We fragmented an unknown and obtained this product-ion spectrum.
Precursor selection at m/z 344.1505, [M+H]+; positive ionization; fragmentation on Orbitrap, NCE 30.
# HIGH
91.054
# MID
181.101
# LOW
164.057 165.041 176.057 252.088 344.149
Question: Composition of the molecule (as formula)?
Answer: C20H17N5O
Question: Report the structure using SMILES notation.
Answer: O=C(c1nc2ncccn2n1)N(Cc1ccccc1)Cc1ccccc1
